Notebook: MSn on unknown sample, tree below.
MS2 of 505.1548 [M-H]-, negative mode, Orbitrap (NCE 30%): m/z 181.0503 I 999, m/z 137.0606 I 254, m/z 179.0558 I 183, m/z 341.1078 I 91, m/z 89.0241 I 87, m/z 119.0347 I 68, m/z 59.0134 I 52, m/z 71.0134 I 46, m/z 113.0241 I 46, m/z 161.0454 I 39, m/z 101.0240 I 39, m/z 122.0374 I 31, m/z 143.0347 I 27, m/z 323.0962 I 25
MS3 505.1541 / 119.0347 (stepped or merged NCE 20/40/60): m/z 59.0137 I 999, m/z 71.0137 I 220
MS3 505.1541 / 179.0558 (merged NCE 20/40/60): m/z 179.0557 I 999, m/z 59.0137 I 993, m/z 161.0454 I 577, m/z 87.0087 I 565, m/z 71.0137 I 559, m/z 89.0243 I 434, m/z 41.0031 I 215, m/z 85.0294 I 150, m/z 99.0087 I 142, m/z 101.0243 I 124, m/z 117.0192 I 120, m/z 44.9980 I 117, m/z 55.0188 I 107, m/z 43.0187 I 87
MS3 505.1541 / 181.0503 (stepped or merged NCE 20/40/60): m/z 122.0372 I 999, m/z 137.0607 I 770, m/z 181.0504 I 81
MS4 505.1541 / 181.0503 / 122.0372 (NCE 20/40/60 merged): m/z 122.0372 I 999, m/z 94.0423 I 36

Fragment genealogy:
C21H29O14-, minus C17H22O10 gives C4H7O4-
C21H29O14-, minus C15H18O8 gives C6H11O6-
C21H29O14-, minus C12H20O10 gives C9H9O4-, minus C2H3O2 gives C7H6O2-
1. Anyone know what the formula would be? C21H30O14
2. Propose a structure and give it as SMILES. COc1cc(O)cc(C)c1C(=O)OC1C(CO)OC(OC2C(O)C(O)C(O)C(O)C2O)C(O)C1O
